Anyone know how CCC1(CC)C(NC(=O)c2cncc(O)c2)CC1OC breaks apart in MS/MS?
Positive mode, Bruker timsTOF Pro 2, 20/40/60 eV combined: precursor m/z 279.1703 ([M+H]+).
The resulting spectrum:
m/e:
279.1711, 221.1297, 165.0667, 150.0434, 139.0510, 124.0403, 96.0452, 95.0374, 94.0295
norm. int.:
999, 73, 212, 63, 203, 57, 114, 90, 104
Collision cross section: 177.8
